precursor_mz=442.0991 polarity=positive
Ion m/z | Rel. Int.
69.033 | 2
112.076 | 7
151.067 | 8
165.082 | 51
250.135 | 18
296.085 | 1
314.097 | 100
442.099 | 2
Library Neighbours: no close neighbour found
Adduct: [M+H]+
Neutral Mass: 441.0925
Candidate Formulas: C19H21ClFN3O4S (-1.6 ppm), C14H18F3N5O6S (-2.6 ppm), C18H20ClN3O8 (-4.7 ppm); 142 CHNOPSFCl formulas within 5 ppm
Formula: C19H21ClFN3O4S
Fragments: 314.097 C13H17FN3O3S+; 250.135 C13H17FN3O+; 165.082 C9H10FN2+; 151.067 C8H8FN2+; 112.076 C6H10NO+
Smiles: CN1c2ccc(F)cc2N(CCNC(=O)C(C)(C)Oc2ccc(Cl)cc2)S1(=O)=O
Instrument: Orbitrap ID-X
Collision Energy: 15% (normalized)
